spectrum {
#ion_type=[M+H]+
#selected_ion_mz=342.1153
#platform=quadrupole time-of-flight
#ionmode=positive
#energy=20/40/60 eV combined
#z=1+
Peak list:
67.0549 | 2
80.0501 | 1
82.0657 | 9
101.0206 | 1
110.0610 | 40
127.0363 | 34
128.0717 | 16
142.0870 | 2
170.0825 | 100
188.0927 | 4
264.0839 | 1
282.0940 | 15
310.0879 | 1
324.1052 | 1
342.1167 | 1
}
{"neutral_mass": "341.1075", "fragments": "282.0940 C14H14F2NO3+, 188.0927 C8H14NO4+, 128.0717 C6H10NO2+, 127.0363 C7H5F2+, 82.0657 C5H8N+", "formula": "C16H17F2NO5", "smiles": "COC(=O)C(NC(=O)Cc1cccc(F)c1F)C1CC(C(=O)O)C1"}
